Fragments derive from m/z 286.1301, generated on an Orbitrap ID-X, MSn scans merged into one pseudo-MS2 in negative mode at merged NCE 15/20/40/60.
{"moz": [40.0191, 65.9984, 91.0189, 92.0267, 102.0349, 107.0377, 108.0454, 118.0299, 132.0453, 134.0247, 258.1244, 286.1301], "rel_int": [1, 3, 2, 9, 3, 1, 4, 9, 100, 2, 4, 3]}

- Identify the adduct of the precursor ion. [M-H]-
- Monoisotopic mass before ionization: 287.1382
- Top-ranked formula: C14H17N5O2
- What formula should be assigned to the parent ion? C14H16N5O2-
- Identify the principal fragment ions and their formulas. 258.1244 C14H16N3O2-, 118.0299 C7H4NO-, 108.0454 C6H6NO-, 102.0349 C7H4N-, 92.0267 C6H4O-
- Give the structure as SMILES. O=C(Nc1ccccc1O)c1cn(C2CCNCC2)nn1
